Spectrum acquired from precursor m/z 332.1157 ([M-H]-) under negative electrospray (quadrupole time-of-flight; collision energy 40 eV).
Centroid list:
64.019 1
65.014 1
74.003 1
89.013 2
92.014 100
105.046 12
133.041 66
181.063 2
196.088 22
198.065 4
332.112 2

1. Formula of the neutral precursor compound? C18H15N5O2
2. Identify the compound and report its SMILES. c1cn(C)c(-c2cccc(NC(=O)c3cc(-c4ccco4)[nH]n3)c2)n1
